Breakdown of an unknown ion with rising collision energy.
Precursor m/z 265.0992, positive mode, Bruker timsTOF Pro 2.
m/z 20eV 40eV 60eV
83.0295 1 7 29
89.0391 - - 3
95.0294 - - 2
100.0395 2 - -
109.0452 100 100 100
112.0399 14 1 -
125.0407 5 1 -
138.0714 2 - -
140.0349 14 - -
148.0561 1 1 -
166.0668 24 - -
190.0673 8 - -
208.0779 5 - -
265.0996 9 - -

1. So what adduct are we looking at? [M+H]+
2. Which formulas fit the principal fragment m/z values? 166.0668 C9H9FNO+; 140.0349 C6H6NO3+; 112.0399 C5H6NO2+; 109.0452 C7H6F+
3. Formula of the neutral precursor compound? C13H13FN2O3
4. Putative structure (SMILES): Cc1cc(OCC(=O)NCc2ccccc2F)no1
5. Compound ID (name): N-[(2-fluorophenyl)methyl]-2-[(5-methyl-1,2-oxazol-3-yl)oxy]acetamide
